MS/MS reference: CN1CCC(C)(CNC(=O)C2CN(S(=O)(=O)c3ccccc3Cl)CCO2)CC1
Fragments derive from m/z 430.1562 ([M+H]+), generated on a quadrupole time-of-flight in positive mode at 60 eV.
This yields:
82.066 0.029 C5H8N+
84.045 0.133 C4H6NO+
84.081 0.022 C5H10N+
95.086 0.033 C7H11+
96.081 0.042 C6H10N+
97.089 0.022 C6H11N+
98.097 0.104 C6H12N+
110.097 0.089 C7H12N+
111.000 0.073 C6H4Cl+
112.112 0.034 C7H14N+
124.113 0.235 C8H14N+
126.128 1.000 C8H16N+
139.006 0.021
158.967 0.037 C6H4ClOS+
169.134 0.049 C9H17N2O+
174.962 0.026 C6H4ClO2S+
197.166 0.044 C11H21N2O+
199.145 0.426 C10H19N2O2+
CCS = 190.1
